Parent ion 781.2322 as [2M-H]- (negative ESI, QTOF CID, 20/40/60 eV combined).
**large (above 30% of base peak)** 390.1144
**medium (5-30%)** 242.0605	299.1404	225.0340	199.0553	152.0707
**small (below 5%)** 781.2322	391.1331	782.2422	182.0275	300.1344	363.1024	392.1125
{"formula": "C18H21N3O5S", "smiles": "CC(NC(=O)NCCc1ccc2c(c1)OCO2)c1cccc(S(N)(=O)=O)c1"}
